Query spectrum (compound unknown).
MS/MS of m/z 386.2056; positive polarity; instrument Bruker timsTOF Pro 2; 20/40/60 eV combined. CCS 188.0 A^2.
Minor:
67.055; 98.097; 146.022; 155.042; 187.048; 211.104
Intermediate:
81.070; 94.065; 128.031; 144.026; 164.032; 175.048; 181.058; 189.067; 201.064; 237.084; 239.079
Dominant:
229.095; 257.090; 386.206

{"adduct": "[M+H]+", "neutral_mass": "385.1977", "precursor_ion": "C19H27F3N3O2+", "fragments": "257.090 C12H12F3N2O+; 237.084 C12H11F2N2O+; 229.095 C11H12F3N2+", "formula": "C19H26F3N3O2", "rdbe": "7", "groups": "amide; methoxy; pyridine; piperidine; trifluoromethyl", "smiles": "COC1CCCCC1NC(=O)C1CCCN(c2ncccc2C(F)(F)F)C1", "name": "N-[(1R,2R)-2-methoxycyclohexyl]-1-[3-(trifluoromethyl)pyridin-2-yl]piperidine-3-carboxamide"}
